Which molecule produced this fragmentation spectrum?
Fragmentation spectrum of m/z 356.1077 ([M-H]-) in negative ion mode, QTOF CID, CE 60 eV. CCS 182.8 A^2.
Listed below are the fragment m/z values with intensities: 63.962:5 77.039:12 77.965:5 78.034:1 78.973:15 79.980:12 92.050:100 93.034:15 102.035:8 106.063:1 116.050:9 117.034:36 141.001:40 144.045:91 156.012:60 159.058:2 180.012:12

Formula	C18H19N3O3S
Groups	lactam, sulfonamide, benzene ring, pyridine
Smiles	O=C1CC(NS(=O)(=O)c2ccccc2)C(c2cccnc2)N1C1CC1
